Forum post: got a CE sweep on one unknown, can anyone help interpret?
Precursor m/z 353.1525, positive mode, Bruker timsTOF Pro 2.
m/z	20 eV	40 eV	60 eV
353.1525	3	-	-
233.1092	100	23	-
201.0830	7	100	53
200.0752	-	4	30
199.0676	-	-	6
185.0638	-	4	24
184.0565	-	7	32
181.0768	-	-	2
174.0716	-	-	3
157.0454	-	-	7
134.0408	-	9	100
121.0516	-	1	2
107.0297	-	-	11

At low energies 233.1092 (C13H14FN2O+) dominates the spectrum; 134.0408 (C8H5FN+) does so at high energies.
Q: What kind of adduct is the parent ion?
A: [M+H]+
Q: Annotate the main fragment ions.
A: 233.1092 C13H14FN2O+, 201.0830 C12H10FN2+, 200.0752 C12H9FN2+, 185.0638 C12H8FN+, 184.0565 C12H7FN+, 134.0408 C8H5FN+, 107.0297 C7H4F+
Q: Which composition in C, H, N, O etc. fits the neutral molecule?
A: C18H17FN6O
Q: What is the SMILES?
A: c1(CN2CC(OC)CC2c2nnc3cnccn23)cc(F)ccc1C#N
Q: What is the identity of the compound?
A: 4-fluoro-2-{[(2S,4R)-4-methoxy-2-{[1,2,4]triazolo[4,3-a]pyrazin-3-yl}pyrrolidin-1-yl]methyl}benzonitrile
